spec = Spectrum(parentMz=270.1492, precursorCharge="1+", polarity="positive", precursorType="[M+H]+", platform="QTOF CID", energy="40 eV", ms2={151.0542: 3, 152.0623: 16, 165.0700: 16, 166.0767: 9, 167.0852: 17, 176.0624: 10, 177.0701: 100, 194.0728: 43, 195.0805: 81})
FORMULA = C17H19NO2
SMILES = CC(O)CNC(=O)c1ccccc1Cc1ccccc1
